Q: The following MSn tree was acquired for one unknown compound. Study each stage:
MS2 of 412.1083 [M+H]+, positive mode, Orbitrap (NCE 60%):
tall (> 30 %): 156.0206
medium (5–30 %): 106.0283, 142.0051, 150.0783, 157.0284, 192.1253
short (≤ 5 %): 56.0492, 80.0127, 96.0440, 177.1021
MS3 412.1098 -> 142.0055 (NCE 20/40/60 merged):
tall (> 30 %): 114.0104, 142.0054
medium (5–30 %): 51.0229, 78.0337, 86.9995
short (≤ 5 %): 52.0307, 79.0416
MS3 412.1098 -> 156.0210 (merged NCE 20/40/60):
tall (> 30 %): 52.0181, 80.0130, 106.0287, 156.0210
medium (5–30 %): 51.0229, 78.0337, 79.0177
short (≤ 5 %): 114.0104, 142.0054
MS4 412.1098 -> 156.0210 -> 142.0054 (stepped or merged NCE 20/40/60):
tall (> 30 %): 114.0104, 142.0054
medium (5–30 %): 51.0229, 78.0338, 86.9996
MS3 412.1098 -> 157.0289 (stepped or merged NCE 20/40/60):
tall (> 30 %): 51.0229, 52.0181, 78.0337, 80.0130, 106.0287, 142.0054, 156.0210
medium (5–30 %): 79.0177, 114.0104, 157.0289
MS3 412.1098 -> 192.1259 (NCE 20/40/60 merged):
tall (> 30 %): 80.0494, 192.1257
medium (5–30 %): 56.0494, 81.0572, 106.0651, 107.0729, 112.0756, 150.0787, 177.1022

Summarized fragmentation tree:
C18H23ClN3O4S+ -(C12H18N2O3S)-> C6H5ClNO+
C18H23ClN3O4S+ -(C11H16N2O3S)-> C7H7ClNO+ -(CH2)-> C6H5ClNO+
FORMULA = C18H22ClN3O4S
SMILES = COc1ccc(NS(=O)(=O)c2cc3n(c2)CCCN(C(C)C)C3=O)cc1Cl
NAME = N-(3-CHLORO-4-METHOXYPHENYL)-1-OXO-2-(PROPAN-2-YL)-1H,2H,3H,4H,5H-PYRROLO[1,2-A][1,4]DIAZEPINE-8-SULFONAMIDE
